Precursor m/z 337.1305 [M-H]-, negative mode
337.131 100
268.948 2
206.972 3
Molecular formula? C18H18N4O3
PRECURSOR_FORMULA: C18H17N4O3-
Which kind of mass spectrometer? Orbitrap ID-X
Energy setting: NCE 20%
